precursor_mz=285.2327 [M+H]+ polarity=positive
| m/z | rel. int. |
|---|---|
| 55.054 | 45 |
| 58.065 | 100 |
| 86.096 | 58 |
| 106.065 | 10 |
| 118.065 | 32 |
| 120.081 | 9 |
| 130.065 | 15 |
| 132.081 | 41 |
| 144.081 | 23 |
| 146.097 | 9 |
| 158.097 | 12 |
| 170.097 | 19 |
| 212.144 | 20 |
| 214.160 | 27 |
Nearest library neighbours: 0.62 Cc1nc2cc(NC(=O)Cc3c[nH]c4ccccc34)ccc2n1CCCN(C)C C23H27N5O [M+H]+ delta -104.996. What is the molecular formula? C19H28N2. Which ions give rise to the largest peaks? 214.160 C15H20N+; 212.144 C15H18N+; 170.097 C12H12N+; 144.081 C10H10N+; 130.065 C9H8N+; 86.096 C5H12N+; 58.065 C3H8N+; 55.054 C4H7+. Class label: Indoles and derivatives / N-alkylindoles. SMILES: CN(C)CCCn1c2c(c3ccccc31)CCCCCC2. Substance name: Iprindole. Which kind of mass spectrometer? Orbitrap ID-X. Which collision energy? 60% (normalized).
